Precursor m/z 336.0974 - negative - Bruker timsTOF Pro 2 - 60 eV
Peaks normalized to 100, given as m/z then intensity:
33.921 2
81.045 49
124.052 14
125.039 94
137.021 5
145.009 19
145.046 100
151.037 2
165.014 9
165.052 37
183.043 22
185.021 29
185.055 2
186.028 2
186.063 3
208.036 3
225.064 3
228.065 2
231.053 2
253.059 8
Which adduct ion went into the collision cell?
[M-H]-
exact_mass_neutral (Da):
337.1038
Top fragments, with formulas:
183.043 C10H6F3-; 165.052 C10H7F2-; 145.046 C10H6F-; 137.021 C8H3F2-; 125.039 C10H5-; 124.052 C5H6N3O-; 81.045 C4H5N2-
Which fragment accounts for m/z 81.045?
C4H5N2-
So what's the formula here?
C16H14F3N3O2
Compound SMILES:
Cc1cc(NC(=O)C2(c3ccc(C(F)(F)F)cc3)CC2)nc(=O)[nH]1
